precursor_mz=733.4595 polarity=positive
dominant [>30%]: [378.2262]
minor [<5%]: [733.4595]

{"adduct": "[2M+Na]+", "formula": "C19H33NO5", "instrument": "Bruker timsTOF Pro 2", "collision_energy": "20 eV", "ccs": "272.8"}
